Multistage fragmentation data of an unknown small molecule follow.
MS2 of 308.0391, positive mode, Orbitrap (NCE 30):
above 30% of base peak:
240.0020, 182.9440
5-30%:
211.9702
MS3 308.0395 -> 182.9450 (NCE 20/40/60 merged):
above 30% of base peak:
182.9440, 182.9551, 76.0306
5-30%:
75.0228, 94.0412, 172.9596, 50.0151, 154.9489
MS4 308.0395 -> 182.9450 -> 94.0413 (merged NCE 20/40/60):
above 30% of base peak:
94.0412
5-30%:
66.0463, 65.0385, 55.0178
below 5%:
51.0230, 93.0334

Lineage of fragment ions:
C13H15BrN3O+ -(C6H11N3)-> C7H4BrO+
Give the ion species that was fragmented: [M+H]+. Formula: C13H14BrN3O. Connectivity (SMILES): O=C(NCCCn1ccnc1)c1ccccc1Br.
